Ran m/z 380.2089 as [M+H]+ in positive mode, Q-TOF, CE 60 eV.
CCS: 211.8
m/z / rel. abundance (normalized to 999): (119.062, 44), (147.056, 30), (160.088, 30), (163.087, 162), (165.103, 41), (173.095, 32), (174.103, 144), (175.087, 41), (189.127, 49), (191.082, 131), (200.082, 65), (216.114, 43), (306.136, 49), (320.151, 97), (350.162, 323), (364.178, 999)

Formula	C21H25N5O2
Groups	amide, aniline nitrogen, benzene ring, pyridine, morpholine, imidazole
Smiles	CC(C)(C)c1nc2cc(NC(=O)c3cncc(N4CCOCC4)c3)ccc2[nH]1
Name	N-(2-tert-butyl-1H-1,3-benzodiazol-5-yl)-5-(morpholin-4-yl)pyridine-3-carboxamide
